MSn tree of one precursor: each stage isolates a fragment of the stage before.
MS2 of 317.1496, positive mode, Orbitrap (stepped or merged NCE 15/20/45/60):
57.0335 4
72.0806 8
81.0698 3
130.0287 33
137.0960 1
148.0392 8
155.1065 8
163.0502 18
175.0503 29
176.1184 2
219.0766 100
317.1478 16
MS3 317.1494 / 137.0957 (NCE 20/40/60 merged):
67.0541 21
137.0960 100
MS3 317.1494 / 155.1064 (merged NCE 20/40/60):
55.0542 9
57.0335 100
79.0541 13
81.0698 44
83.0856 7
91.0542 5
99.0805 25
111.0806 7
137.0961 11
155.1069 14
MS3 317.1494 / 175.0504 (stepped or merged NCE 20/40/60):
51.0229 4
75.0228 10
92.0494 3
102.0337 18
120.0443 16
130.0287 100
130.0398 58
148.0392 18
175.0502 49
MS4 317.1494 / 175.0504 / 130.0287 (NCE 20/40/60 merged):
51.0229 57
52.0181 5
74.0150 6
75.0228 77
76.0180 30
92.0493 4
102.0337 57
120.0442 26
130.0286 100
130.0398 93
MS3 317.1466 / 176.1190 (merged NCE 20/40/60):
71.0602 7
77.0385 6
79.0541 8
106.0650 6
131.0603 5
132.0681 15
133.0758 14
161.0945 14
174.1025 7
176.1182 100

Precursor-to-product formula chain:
C17H21N2O4+, minus C8H8N2O3 gives C9H13O+
C17H21N2O4+, minus C8H6N2O2 gives C9H15O2+
C17H21N2O4+, minus C8H14O2 gives C9H7N2O2+, minus CH3NO gives C8H4NO+
Adduct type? [M+H]+. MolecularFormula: C17H20N2O4. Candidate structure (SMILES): O=c1[nH]n(CC2COC3(CCCCC3)O2)c(=O)c2ccccc12.
